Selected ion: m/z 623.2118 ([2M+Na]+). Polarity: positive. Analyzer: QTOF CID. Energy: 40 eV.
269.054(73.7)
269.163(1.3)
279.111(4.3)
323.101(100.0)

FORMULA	C16H16N2O4
GROUPS	ester; benzene ring; pyrazole
SMILES	O=C(OCC1CC1)c1cc(-c2ccc3c(c2)OCCO3)n[nH]1
